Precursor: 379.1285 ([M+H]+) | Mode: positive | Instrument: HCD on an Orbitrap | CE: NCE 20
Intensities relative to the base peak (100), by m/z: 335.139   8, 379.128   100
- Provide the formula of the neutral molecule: C21H18N2O5
- What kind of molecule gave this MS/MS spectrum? Alkaloids and derivatives > Camptothecins
- Natural-product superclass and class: Alkaloids; Tryptophan alkaloids
- Structure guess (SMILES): CCC1(O)C(=O)OCc2c1cc1n(c2=O)Cc2cc3cc(OC)ccc3nc2-1
- Identify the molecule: 10-Methoxycamptothecin
